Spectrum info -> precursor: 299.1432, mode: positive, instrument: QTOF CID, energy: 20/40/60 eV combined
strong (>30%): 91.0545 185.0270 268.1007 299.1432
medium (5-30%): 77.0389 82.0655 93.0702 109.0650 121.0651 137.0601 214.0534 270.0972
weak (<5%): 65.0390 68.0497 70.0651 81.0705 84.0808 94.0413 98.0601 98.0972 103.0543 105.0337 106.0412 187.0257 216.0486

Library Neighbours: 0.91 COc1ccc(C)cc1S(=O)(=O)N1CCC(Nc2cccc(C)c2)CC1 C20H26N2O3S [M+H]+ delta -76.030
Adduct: [M+H]+
Neutral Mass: 298.1351
Formula: C14H22N2O3S
Fragments: 268.1007 C13H18NO3S+; 185.0270 C8H9O3S+; 93.0702 C7H9+; 91.0545 C7H7+; 77.0389 C6H5+
Neutral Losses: CH5N (methylamine) to 268.1007
Groups: methoxy; secondary amine; sulfonamide; benzene ring; piperidine
Name: 1-(2-methoxy-5-methylbenzenesulfonyl)-N-methylpiperidin-3-amine
Smiles: c1(OC)ccc(C)cc1S(=O)(=O)N1CCCC(NC)C1
